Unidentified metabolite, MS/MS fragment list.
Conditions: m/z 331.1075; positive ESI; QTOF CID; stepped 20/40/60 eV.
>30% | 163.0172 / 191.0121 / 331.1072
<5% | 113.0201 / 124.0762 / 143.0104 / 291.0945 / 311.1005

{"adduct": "[M+H]+", "neutral_mass": "330.0991", "precursor_ion": "C15H15F4N2O2+", "fragments": "163.0172 C7H3F4+, 124.0762 C7H10NO+", "formula": "C15H14F4N2O2", "rdbe": "8", "groups": "amide, lactam, benzene ring, piperidine, trifluoromethyl, aryl fluoride", "name": "(4aR,7aS)-1-[2-fluoro-6-(trifluoromethyl)benzoyl]-octahydro-1H-pyrrolo[3,4-b]pyridin-5-one", "smiles": "O=C1NCC2C1CCCN2C(=O)c1c(F)cccc1C(F)(F)F"}
